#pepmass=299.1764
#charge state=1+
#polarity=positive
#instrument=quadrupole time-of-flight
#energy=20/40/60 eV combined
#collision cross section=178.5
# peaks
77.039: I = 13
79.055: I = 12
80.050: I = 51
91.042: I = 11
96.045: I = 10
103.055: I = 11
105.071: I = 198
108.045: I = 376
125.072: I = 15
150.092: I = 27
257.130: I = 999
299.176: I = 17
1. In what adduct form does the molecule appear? [M+H]+
2. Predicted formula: C18H22N2O2
3. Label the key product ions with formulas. 257.130 C15H17N2O2+; 108.045 C6H6NO+; 105.071 C8H9+; 80.050 C5H6N+
4. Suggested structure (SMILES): Cc1ccc(CC(=O)NCc2ccc(OC(C)C)nc2)cc1
